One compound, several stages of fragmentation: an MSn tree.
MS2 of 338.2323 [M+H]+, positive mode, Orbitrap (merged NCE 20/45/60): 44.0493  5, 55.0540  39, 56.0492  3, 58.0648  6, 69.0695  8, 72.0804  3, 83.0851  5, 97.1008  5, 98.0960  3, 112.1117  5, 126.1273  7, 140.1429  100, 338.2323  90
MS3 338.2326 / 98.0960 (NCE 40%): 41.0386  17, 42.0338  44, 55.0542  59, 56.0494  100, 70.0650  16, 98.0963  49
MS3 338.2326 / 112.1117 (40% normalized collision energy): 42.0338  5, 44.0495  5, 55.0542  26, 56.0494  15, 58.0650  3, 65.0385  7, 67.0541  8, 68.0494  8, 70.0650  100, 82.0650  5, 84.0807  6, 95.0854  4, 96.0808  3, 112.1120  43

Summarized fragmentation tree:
C19H32NO4+, minus C13H20O4 gives C6H12N+
C19H32NO4+, minus C12H18O4 gives C7H14N+
Q: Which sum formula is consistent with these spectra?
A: C19H31NO4
Q: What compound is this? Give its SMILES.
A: COc1cccc(OC)c1OCCOCCN1CC(C)CC(C)C1
